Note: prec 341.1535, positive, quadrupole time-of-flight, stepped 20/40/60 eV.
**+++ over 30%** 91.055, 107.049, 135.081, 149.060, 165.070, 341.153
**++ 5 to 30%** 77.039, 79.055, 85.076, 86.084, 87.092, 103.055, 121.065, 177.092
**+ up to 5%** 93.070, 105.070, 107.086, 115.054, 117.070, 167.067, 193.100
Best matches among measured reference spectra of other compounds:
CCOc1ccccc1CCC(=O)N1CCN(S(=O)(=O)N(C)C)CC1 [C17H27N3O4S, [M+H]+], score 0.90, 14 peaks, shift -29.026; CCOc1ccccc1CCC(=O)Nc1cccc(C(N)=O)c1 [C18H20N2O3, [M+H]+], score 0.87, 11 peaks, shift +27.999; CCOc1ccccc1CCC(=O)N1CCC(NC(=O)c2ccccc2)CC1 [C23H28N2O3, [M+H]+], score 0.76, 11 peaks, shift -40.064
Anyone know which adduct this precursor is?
[M+H]+
Formula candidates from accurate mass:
C16H24N2O4S (+1.6 ppm), C14H26F2N2OS2 (+2.2 ppm), C8H20F4N6O4 (-5.9 ppm), C20H16N6 (+7.6 ppm), C12H20N8O2S (+9.5 ppm); 58 CHNOPSFCl formulas within 10 ppm
Predicted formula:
C16H24N2O4S
Structure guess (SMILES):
CCOc1ccccc1CCC(=O)N1CCN(S(C)(=O)=O)CC1
